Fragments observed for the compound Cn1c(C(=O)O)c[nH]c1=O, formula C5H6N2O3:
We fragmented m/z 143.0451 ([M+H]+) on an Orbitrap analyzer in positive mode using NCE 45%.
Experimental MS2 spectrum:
99.0549:100[C4H7N2O+] 57.0444:34[C2H5N2+] 56.0492:34 143.0448:33[C5H7N2O3+] 42.0336:30 71.0600:27[C3H7N2+] 69.0443:20[C3H5N2+] 43.0176:20
